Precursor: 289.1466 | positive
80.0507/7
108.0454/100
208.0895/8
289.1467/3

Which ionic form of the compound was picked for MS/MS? [M+H]+. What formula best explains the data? C15H17FN4O. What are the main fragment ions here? 208.0895 C10H11FN3O+; 108.0454 C6H6NO+. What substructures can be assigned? amide; pyridine; piperazine; aryl fluoride. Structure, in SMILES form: Cn1cccc1C(=O)N1CCN(c2ccc(F)cn2)CC1. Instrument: Bruker timsTOF Pro 2. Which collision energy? stepped 20/40/60 eV. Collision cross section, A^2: 161.1.
